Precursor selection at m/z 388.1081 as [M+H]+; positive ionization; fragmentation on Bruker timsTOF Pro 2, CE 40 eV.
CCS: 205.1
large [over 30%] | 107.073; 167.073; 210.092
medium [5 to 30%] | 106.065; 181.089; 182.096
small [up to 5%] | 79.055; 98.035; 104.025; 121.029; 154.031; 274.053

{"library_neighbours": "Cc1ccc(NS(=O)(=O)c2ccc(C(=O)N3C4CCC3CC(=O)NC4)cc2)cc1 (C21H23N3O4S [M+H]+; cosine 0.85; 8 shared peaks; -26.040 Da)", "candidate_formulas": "C17H17N5O4S (+1.8 ppm), C15H19F2N5OS2 (+2.4 ppm), C12H22ClN3O9 (-9.4 ppm); 145 CHNOPSFCl formulas within 10 ppm", "formula": "C17H17N5O4S", "fragments": "107.073 C7H9N+; 106.065 C7H8N+; 98.035 C3H4N3O+", "smiles": "c1cc(C)ccc1NS(=O)(=O)c1ccc(C(=O)NCc2n[nH]c(=O)[nH]2)cc1"}
